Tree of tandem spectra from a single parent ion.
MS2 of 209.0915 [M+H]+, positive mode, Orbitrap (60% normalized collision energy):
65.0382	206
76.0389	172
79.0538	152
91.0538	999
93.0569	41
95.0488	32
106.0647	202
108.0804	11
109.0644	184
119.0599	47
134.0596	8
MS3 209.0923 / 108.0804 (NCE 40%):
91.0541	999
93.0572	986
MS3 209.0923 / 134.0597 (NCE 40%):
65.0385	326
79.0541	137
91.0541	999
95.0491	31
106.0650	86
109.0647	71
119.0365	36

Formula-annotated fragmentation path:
C10H13N2O3+, minus C3H3NO3 gives C7H10N+
C10H13N2O3+, minus C2H5NO2 gives C8H8NO+
Formula	C10H12N2O3
Smiles	Cc1cccc(NC(=O)NCC(=O)O)c1
Name	2-{[(3-methylphenyl)carbamoyl]amino}acetic acid
